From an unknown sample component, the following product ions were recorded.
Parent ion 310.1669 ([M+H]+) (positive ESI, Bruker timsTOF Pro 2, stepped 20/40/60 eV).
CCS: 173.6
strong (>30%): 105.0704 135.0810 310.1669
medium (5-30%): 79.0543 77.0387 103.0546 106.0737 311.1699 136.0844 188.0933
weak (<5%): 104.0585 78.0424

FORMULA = C17H19N5O
GROUPS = methoxy; aniline nitrogen; benzene ring; imidazole; pyrimidine
SMILES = c1ccc(CNc2ncnc3c2ncn3C2CC2)c(OC)c1C
